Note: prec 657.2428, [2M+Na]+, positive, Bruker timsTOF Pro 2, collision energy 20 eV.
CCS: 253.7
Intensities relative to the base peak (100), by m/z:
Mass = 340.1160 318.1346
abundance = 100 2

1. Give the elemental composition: C17H19NO5
2. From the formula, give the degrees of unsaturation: 9
